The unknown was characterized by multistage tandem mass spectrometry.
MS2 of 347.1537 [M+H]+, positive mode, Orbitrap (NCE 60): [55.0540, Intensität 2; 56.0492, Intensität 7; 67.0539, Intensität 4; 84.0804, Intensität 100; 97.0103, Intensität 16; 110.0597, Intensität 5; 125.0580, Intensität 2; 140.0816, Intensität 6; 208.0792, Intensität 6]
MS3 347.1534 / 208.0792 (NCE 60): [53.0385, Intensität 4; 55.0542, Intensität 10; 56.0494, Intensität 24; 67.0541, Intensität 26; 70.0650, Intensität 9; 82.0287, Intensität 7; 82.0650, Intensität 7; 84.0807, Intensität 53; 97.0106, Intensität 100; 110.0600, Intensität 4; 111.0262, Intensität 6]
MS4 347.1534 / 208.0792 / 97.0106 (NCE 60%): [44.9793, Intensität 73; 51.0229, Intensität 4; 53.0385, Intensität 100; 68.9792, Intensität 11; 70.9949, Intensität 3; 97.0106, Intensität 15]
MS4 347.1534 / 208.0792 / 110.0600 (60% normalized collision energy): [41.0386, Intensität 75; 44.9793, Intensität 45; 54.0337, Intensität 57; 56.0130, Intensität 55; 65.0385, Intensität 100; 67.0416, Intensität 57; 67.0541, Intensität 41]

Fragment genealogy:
C17H23N4O2S+, minus C6H9N3O gives C11H14NOS+, minus C6H9NO gives C5H5S+
C17H23N4O2S+, minus C6H9N3O gives C11H14NOS+, minus C5H6S gives C6H8NO+
State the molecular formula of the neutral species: C17H22N4O2S
Structure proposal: CN(C)c1nccnc1OC1CCCN(C(=O)Cc2cccs2)C1
